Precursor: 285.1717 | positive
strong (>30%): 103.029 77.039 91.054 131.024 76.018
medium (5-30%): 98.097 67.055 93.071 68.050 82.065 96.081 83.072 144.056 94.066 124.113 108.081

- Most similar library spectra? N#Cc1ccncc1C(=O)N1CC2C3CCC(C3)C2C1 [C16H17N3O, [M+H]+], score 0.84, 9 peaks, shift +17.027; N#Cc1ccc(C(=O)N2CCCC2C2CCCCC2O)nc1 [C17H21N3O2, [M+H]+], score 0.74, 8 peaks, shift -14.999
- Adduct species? [M+H]+
- Deduce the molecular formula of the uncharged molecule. C16H20N4O
- Give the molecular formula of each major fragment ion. 103.029 C6H3N2+; 91.054 C7H7+; 77.039 C6H5+
- Interpret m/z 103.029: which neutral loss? C10H18N2O
- Determine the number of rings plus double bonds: 9
- Annotation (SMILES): CN(C(=O)c1cnccc1C#N)C1CC2CCC(C1)N2C
- MS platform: Bruker timsTOF Pro 2
- CE: 60 eV
- Collision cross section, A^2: 169.4
